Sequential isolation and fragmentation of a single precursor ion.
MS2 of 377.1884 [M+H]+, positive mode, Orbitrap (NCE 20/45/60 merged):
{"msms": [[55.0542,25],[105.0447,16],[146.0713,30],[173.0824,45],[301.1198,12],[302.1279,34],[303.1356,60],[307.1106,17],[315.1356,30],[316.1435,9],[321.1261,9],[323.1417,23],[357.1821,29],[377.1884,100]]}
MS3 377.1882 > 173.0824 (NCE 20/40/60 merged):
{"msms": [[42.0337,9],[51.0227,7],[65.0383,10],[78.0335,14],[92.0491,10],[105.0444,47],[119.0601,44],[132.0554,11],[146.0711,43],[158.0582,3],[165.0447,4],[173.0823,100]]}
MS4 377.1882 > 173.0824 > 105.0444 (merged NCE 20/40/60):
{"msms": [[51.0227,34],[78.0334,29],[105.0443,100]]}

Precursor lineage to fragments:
C21H22FN6+ -(C12H13FN2)-> C9H9N4+
FORMULA	C21H21FN6
SMILES	Cc1c(F)c(Nc2ccc(-c3cn(C)cn3)cn2)cc2c1ncn2CC1CC1
